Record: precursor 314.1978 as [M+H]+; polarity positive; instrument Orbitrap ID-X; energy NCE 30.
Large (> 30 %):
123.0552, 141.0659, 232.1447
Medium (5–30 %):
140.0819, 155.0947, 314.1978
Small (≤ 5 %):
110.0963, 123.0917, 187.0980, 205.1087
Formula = C17H23N5O
Groups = amide, piperidine, pyrrolidine, pyrazole
Smiles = Cc1cnn(C2CC3CCC(C2)N3C(=O)c2cc(C)n(C)n2)c1
